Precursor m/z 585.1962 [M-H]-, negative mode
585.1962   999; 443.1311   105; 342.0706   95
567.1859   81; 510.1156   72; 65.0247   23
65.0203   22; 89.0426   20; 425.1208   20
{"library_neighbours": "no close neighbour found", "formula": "C34H35ClN2O3S", "fragments": "567.1859 C34H32ClN2O2S-", "class": "Organoheterocyclic compounds > Quinolines and derivatives", "smiles": "CC(C)(C)Sc1c(CC(C)(C)C(=O)O)n(Cc2ccc(Cl)cc2)c2ccc(OCc3ccc4ccccc4n3)cc12", "name": "Quiflapon", "instrument": "Orbitrap ID-X", "collision_energy": "NCE 20"}
